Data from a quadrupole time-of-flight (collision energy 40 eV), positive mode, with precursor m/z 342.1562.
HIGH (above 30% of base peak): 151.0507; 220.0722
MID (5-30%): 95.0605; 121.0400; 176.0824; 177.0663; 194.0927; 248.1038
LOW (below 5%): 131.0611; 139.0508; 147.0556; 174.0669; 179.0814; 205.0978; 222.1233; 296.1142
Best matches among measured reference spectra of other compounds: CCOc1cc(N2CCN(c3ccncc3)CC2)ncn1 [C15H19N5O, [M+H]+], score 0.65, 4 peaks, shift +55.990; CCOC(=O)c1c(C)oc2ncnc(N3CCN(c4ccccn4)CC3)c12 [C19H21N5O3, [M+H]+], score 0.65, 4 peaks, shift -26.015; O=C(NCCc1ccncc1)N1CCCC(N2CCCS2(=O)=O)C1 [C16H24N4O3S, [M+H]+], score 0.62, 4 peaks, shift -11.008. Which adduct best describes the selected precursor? [M+H]+. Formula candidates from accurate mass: C17H19N5O3 (+0.4 ppm), C10H24FN7OS2 (+6.3 ppm), C7H20ClF4N9 (+6.7 ppm), C12H25FN3O5P (-7.8 ppm), C13H23N7S2 (+9.6 ppm); 43 CHNOPSFCl formulas within 10 ppm. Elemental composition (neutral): C17H19N5O3. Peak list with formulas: 248.1038 C12H14N3O3+; 220.0722 C10H10N3O3+; 194.0927 C9H12N3O2+; 177.0663 C9H9N2O2+; 176.0824 C9H10N3O+; 151.0507 C7H7N2O2+; 121.0400 C6H5N2O+; 95.0605 C5H7N2+. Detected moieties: ester; urea; pyridine. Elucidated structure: CCOC(=O)c1ccc(N2CC(NC(=O)Nc3cccnc3)C2)nc1.
